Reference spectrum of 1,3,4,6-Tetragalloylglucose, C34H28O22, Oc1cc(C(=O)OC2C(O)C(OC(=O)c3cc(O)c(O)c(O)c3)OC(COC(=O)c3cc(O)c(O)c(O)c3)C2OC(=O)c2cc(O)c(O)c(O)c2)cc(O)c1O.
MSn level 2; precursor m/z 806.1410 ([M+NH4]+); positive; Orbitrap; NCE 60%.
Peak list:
153.018	100	C7H5O4+
143.034	11	C6H7O4+
79.018	11	C5H3O+
125.023	5	C6H5O3+
109.028	3	C6H5O2+
107.013	3	C6H3O2+
97.028	3	C5H5O2+
51.023	2
